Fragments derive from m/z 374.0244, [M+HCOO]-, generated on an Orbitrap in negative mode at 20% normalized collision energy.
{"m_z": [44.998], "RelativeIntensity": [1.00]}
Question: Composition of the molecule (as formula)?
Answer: C13H16BrNO4
Question: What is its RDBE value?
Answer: 6
Question: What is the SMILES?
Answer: COc1cc(Br)cc(C(=O)N2CC(O)CC2CO)c1
